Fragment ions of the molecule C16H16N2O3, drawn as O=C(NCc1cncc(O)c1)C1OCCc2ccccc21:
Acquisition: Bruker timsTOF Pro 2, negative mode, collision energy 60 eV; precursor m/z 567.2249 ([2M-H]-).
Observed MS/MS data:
strong (>30%): 283.1102 [C16H15N2O3-] 149.0355 [C7H5N2O2-] 123.0570 [C6H7N2O-]
medium (5-30%): 121.0402 [C6H5N2O-]
CCS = 237.9
